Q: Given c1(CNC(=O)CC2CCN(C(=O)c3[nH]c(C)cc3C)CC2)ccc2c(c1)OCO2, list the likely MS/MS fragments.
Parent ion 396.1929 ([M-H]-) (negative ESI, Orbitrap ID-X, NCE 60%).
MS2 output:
tall (over 30%): [275.1396 [C15H19N2O3-] / 137.0715 [C7H9N2O-]]
medium (5 to 30%): [41.9981 [CNO-] / 247.1438 [C14H19N2O2-] / 120.0449 [C7H6NO-] / 121.0291 [C7H5O2-] / 94.0655 [C6H8N-] / 150.0555 [C8H8NO2-]]
